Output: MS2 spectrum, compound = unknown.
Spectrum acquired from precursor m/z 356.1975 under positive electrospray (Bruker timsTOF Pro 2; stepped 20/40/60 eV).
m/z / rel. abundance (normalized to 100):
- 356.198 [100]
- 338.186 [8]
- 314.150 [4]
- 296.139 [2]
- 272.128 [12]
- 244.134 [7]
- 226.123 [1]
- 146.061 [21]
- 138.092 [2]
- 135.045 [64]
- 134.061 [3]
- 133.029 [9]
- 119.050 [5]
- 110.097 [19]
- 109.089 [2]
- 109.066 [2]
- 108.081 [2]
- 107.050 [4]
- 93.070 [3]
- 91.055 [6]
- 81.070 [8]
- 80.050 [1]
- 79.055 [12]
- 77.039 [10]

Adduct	[M+H]+
Formula	C20H25N3O3
Smiles	CC(C)c1noc(C23CCCC2CN(Cc2ccccc2C(=O)O)C3)n1
